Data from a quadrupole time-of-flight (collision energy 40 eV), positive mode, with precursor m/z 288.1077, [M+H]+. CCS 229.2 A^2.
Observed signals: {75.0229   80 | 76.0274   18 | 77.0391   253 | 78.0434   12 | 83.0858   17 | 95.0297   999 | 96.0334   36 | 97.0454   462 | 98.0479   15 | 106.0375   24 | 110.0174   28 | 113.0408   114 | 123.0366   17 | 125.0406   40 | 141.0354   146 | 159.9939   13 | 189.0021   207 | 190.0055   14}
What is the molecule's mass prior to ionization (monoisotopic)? 287.0991
Elemental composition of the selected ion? C13H19FNO3S+
Main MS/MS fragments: 189.0021 C7H6FO3S+; 125.0406 C7H6FO+; 113.0408 C6H6FO+; 97.0454 C6H6F+; 95.0297 C6H4F+; 77.0391 C6H5+; 75.0229 C6H3+
Composition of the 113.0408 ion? C6H6FO+
Which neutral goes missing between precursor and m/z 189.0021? C6H13N
Informative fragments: 77.0391 = phenyl
Assigned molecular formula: C13H18FNO3S
Hydrogen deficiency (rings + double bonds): 5
Structural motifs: methoxy, sulfonamide, benzene ring, aryl fluoride
What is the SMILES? COc1ccc(F)cc1S(=O)(=O)NC1CCCCC1
